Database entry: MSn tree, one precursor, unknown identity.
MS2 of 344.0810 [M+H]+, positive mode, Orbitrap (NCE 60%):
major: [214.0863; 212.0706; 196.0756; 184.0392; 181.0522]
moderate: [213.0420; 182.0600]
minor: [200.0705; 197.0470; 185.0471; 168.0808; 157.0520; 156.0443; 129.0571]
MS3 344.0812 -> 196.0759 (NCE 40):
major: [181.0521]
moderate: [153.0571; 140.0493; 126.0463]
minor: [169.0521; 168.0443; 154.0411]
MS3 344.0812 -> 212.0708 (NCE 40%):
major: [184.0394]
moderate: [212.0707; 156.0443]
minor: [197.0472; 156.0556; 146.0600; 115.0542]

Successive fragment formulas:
C15H14N5O3S+ -(C2H4N4O2S)-> C13H10NO+
- Anyone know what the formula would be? C15H13N5O3S
- Give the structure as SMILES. O=C1c2cccc3c(S(=O)(=O)Nc4ncn[nH]4)ccc(c23)N1CC
